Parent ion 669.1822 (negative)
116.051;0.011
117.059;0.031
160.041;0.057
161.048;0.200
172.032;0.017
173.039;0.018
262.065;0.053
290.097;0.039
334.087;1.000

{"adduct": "[2M-H]-", "formula": "C15H17N3O4S", "groups": "carboxylic acid; aniline nitrogen; sulfonamide; benzene ring; imidazole", "name": "1-[(1-ethyl-2-methyl-1H-imidazol-4-yl)sulfonyl]-2,3-dihydro-1H-indole-5-carboxylic acid", "smiles": "c1cc2c(cc1C(=O)O)CCN2S(=O)(=O)c1cn(CC)c(C)n1", "instrument": "Bruker timsTOF Pro 2", "collision_energy": "stepped 20/40/60 eV", "ccs": "237.4"}
